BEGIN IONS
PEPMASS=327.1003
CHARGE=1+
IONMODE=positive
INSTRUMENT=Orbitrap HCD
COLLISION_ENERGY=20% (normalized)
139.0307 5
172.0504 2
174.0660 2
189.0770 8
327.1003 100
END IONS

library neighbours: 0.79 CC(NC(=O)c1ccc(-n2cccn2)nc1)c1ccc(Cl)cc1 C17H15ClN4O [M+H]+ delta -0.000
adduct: [M+H]+
formula: C17H15ClN4O
rdbe: 12
smiles: c1ccncc1-c1[nH]ncc1C(=O)NC(C)c1ccc(Cl)cc1
